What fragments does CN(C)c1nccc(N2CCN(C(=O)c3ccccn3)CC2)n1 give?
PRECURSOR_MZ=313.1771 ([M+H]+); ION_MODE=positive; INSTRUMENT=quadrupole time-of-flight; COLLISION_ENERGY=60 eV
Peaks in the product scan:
70.0653/2.4[C4H8N+] 78.0339/100.0[C5H4N+] 81.0449/5.1[C4H5N2+] 93.0450/14.5[C5H5N2+] 95.0605/8.1[C5H7N2+] 97.0760/4.5[C5H9N2+] 105.0450/33.2[C6H5N2+] 106.0287/5.3[C6H4NO+] 107.0480/2.3 121.0637/2.2 122.0716/13.3[C6H8N3+] 139.0983/3.4[C6H11N4+] 151.0976/3.7[C7H11N4+] 163.0985/4.0[C8H11N4+] 165.1138/24.3[C8H13N4+]
Ion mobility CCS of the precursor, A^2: 169.7
